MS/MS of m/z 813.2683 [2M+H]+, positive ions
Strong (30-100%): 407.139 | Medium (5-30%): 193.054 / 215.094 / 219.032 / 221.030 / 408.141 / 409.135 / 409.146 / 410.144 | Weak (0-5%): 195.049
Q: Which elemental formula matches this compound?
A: C21H19ClN6O
Q: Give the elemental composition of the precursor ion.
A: C42H39Cl2N12O2+
Q: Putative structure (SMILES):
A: Cc1nc(-c2ccc(C)c(NC(=O)c3cnn(-c4cccc(Cl)c4)c3C)c2)n[nH]1
Q: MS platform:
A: Bruker timsTOF Pro 2
Q: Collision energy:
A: 60 eV
Q: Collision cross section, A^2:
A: 284.9
